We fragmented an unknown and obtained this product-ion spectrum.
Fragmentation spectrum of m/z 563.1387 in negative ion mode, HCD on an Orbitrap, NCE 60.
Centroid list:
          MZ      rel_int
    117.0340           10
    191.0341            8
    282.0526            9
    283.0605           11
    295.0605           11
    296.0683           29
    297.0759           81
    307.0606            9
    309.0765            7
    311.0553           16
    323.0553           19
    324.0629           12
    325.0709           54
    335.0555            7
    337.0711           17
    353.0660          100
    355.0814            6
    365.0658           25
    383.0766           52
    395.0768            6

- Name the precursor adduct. [M-H]-
- Detected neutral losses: C6H12O6 (a hexose) to 383.0766
- What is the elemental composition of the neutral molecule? C26H28O14
- Resolved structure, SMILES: O=c1cc(-c2ccc(O)cc2)oc2c(C3OC(CO)C(O)C(O)C3O)c(O)c(C3OCC(O)C(O)C3O)c(O)c12
- Known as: Vicenin-1
- Which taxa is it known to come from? Passiflora incarnata, Vicia faba, Vitex polygama, Trigonella foenum-graecum, among others
